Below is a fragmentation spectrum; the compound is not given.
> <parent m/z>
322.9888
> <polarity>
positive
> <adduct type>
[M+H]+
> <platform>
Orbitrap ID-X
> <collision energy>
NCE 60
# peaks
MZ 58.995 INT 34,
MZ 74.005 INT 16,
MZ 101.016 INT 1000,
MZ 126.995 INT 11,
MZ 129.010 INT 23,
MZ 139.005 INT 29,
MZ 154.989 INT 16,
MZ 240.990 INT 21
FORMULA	C13H7ClN2O4S
SMILES	o1c(=O)c(C(=O)Nc2nccs2)c(O)c2cc(Cl)ccc12
